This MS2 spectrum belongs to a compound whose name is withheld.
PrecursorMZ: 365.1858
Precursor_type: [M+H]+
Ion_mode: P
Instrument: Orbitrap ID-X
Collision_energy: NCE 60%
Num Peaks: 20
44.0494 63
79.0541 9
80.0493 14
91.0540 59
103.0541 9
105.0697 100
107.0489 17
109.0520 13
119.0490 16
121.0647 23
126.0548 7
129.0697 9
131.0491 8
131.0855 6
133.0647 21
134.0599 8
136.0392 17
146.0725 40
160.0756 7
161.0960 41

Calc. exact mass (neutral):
364.1787
Precursor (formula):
C22H25N2O3+
Label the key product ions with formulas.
161.0960 C11H13O+; 146.0725 C10H10O+; 105.0697 C8H9+; 91.0540 C7H7+; 44.0494 C2H6N+
Neutral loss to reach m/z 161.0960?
C11H12N2O2
Formula:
C22H24N2O3
Sum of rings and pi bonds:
12
Output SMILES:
COc1ccccc1C1(CNC(=O)C2CN(C)C(=O)c3ccccc32)CC1
